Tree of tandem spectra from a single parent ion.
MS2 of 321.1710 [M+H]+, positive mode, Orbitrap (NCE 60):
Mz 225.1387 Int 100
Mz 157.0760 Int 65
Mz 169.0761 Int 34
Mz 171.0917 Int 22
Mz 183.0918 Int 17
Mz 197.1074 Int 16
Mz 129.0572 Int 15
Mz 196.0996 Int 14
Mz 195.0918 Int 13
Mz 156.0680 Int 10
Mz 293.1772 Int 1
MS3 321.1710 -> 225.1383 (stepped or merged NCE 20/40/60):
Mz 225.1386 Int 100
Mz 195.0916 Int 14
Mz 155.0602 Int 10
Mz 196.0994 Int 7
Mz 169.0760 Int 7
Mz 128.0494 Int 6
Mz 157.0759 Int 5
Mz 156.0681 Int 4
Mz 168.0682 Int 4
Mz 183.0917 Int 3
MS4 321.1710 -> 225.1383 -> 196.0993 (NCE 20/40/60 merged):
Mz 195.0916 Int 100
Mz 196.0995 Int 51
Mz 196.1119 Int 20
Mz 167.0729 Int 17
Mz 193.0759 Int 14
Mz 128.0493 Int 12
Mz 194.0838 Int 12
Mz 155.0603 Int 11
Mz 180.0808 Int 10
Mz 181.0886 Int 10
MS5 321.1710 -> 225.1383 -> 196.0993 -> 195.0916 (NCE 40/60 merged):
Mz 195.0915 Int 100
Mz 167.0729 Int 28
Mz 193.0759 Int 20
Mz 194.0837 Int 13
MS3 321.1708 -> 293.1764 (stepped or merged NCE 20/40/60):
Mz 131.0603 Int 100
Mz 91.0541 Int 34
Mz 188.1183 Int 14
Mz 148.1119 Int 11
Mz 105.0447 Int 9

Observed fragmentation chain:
C19H21N4O+ -(C4H4N2O)-> C15H17N2+ -(C2H5)-> C13H12N2+ -(H)-> C13H11N2+
C19H21N4O+ -(CO)-> C18H21N4+
Assigned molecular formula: C19H20N4O
Compound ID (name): 4-{4-[(pyrazin-2-yloxy)methyl]piperidin-1-yl}quinoline
Propose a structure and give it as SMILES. C1CC(COc2cnccn2)CCN1c1ccnc2ccccc12
